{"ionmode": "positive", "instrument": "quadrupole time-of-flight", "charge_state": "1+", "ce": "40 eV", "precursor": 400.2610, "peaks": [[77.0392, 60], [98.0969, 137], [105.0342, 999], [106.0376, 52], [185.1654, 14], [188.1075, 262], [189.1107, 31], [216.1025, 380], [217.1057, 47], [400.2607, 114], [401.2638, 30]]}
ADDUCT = [M+H]+
FORMULA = C23H33N3O3
SMILES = O=C(c1ccccc1)N1CCCC(C(=O)N2CCC(CN3CCOCC3)CC2)C1
